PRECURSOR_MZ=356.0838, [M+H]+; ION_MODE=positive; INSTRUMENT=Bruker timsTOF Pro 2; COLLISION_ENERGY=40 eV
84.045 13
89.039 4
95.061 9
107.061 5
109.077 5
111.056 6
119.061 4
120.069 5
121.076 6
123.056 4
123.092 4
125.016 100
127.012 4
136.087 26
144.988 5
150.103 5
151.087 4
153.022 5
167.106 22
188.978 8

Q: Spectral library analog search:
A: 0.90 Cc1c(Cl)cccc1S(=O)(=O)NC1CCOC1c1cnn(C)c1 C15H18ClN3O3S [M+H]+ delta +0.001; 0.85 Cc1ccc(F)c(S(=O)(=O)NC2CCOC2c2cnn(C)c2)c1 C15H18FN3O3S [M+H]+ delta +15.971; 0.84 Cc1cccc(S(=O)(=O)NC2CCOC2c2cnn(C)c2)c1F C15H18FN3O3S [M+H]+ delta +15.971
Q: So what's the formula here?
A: C15H18ClN3O3S
Q: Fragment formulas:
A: 136.087 C7H10N3+, 125.016 C7H6Cl+, 84.045 C4H6NO+
Q: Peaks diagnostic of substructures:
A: 125.016 = chlorobenzyl
Q: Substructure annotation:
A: sulfonamide, benzene ring, pyrazole, aryl chloride
Q: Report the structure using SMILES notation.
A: Cc1cc(Cl)ccc1S(=O)(=O)NC1CCOC1c1cnn(C)c1
